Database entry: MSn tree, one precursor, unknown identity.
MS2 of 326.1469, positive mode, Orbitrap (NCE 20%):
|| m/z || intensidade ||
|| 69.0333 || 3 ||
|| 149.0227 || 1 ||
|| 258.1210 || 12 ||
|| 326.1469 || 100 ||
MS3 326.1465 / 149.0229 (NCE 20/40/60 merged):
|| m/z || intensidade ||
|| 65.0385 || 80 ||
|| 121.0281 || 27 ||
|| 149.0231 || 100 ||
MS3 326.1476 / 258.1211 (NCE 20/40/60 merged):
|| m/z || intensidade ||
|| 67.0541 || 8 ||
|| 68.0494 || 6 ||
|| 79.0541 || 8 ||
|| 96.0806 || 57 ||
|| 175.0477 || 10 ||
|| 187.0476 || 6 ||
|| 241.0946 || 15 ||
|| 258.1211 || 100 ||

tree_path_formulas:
C16H19F3N3O+, minus C4H4O gives C12H15F3N3+
{"adduct": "[M+H]+", "formula": "C16H18F3N3O", "smiles": "C(F)(F)(F)c1ccc(N2CC3CCN(C(=O)C4CC4)C3C2)nc1"}
